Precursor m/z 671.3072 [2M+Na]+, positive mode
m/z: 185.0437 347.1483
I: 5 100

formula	C18H20N4O2
smiles	COc1ccccc1CC(C)(C)NC(=O)c1cn2cccnc2n1
instrument	Bruker timsTOF Pro 2
collision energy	20/40/60 eV combined
ccs	270.4
